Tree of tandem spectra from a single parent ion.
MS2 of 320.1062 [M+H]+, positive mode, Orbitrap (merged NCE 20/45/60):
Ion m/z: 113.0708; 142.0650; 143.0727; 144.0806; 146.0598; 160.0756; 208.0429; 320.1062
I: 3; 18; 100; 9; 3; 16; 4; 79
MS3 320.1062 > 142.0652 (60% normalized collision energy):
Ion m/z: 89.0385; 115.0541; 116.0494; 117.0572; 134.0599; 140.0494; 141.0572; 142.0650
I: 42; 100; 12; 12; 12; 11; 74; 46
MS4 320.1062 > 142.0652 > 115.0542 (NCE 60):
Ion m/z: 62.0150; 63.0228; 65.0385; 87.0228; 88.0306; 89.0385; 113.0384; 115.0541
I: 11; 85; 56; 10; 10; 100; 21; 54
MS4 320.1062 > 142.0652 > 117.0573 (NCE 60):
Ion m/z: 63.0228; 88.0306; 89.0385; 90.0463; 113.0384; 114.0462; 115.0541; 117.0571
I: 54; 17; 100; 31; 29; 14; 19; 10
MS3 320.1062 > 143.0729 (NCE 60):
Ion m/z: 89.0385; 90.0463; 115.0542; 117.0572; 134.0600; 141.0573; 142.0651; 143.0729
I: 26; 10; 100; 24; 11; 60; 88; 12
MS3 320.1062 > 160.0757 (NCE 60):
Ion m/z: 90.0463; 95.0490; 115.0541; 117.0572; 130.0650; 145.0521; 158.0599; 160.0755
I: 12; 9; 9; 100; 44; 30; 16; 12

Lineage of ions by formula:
C15H18N3O3S+ -(C5H10N2O3S)-> C10H8N+ -(CHN)-> C9H7+
C15H18N3O3S+ -(C5H10N2O3S)-> C10H8N+ -(C2H)-> C8H7N+
C15H18N3O3S+ -(C5H9N2O3S)-> C10H9N+
1. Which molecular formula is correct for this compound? C15H17N3O3S
2. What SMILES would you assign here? Cc1ccc(S(=O)(=O)N(C)C2CCNC2=O)c2cccnc12
